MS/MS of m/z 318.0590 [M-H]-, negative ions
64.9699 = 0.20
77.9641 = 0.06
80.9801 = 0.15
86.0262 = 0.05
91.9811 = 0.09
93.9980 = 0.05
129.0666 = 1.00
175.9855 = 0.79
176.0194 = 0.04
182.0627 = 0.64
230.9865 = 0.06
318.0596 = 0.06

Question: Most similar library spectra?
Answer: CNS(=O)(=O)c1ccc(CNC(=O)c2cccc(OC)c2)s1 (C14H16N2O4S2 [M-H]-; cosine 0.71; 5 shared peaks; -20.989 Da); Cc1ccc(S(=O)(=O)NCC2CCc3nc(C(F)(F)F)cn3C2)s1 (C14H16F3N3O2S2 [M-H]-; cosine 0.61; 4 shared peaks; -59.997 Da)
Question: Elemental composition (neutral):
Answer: C11H17N3O4S2
Question: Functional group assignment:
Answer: sulfonamide, urea, morpholine, thiophene
Question: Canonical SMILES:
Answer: CNS(=O)(=O)c1ccc(CNC(=O)N2CCOCC2)s1
Question: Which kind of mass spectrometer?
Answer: Bruker timsTOF Pro 2
Question: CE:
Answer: 40 eV
Question: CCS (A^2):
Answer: 179.5
